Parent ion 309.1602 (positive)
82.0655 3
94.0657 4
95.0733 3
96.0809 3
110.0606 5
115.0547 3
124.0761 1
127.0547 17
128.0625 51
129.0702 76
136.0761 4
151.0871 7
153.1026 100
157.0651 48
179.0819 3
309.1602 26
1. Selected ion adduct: [M+H]+
2. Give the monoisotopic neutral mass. 308.1525
3. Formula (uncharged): C19H20N2O2
4. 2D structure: O=C(C1C2Cc3ccccc3C21)N1CCC(c2ncco2)CC1
5. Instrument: Bruker timsTOF Pro 2
6. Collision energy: stepped 20/40/60 eV
7. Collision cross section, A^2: 171.4
